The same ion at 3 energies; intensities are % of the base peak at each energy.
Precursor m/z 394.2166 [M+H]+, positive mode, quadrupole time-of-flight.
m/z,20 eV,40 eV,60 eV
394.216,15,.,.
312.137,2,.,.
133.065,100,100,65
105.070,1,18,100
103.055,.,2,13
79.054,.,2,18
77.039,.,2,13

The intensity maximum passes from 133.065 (C9H9O+) at low energy to 105.070 (C8H9+) at high energy.
1. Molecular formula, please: C20H31N3O3S
2. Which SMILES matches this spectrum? Cc1ccc(C(=O)N2CCN(S(=O)(=O)N(C)C3CCCCC3)CC2)c(C)c1
